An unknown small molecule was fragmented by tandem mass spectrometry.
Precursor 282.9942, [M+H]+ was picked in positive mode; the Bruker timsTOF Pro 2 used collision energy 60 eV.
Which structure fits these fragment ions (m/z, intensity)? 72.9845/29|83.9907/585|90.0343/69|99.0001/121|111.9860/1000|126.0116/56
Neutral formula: C11H7ClN2O3S
In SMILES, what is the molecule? O=C(O)c1cc(Cl)cc(NC(=O)c2cscn2)c1
What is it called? 3-chloro-5-(1,3-thiazole-4-amido)benzoic acid
